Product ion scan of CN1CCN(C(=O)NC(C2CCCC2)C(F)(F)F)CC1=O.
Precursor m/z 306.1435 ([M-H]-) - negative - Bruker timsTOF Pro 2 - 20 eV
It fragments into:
306.1437:100[C13H19F3N3O2-] 286.1366:16[C13H18F2N3O2-] 236.1397:10[C12H18N3O2-] 192.0637:37[C8H9F3NO-] 172.0582:16[C8H8F2NO-] 113.0726:34[C5H9N2O-] 68.9971:6[C3HO2-]
